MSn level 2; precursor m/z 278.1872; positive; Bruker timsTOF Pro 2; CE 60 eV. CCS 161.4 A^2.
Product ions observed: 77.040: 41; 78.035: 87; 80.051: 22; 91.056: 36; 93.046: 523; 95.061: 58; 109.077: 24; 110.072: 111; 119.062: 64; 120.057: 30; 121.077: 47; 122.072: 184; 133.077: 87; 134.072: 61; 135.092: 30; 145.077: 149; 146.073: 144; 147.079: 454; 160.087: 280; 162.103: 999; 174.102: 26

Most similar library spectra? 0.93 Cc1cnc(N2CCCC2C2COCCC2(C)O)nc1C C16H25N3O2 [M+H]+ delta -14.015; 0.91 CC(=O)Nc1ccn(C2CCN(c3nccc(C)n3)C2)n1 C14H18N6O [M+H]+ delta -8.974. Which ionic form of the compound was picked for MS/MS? [M+H]+. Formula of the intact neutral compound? C15H23N3O2. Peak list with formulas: 162.103 C9H12N3+, 160.087 C9H10N3+, 146.073 C8H8N3+, 145.077 C9H9N2+, 122.072 C6H8N3+, 110.072 C5H8N3+, 93.046 C5H5N2+, 78.035 C5H4N+. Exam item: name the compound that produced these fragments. 4-methyl-3-[1-(4-methylpyrimidin-2-yl)pyrrolidin-2-yl]oxan-4-ol. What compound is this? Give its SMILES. C1CC(C2COCCC2(C)O)N(c2nccc(C)n2)C1.
